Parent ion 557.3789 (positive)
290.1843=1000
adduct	[2M+Na]+
formula	C14H25N3O2
fragments	290.1843 C14H25N3NaO2+
instrument	Bruker timsTOF Pro 2
collision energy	20 eV
ccs	246.3
